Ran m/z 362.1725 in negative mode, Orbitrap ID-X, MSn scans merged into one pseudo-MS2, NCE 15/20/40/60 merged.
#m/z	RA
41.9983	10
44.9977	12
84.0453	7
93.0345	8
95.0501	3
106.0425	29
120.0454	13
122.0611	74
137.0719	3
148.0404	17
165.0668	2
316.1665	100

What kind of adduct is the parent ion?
[M+HCOO]-
Formula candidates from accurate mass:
C9H25ClFN7O2 (+0.2 ppm), C17H23N3O3 (+1.1 ppm), C12H24ClN7O (+3.8 ppm); 13 CHNOPSFCl formulas within 5 ppm
What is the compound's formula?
C17H23N3O3
Precursor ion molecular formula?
C18H24N3O5-
Which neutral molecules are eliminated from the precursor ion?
CH2O2 (formic acid from the adduct) to 316.1665
Informative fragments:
41.9983 = cyanate
Write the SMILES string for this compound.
C1(NC(=O)NCc2cccc(O)c2)CCN(C(=O)C2CC2)CC1
